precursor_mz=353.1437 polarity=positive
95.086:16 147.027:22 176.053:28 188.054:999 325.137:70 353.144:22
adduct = [M+H]+
candidate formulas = C19H20N4OS (+1.8 ppm), C12H23F3O8 (+5.5 ppm), C14H26FN2O3PS (-6.1 ppm), C15H26ClFN2O2S (-6.6 ppm), C8H17F5N8O2 (-8.6 ppm); 78 CHNOPSFCl formulas within 10 ppm
formula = C19H20N4OS
smiles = C#CCCC1(CCC(=O)NCc2cccc(-c3csc(C)n3)c2)N=N1
instrument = Bruker timsTOF Pro 2
collision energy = 20 eV
ccs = 176.0
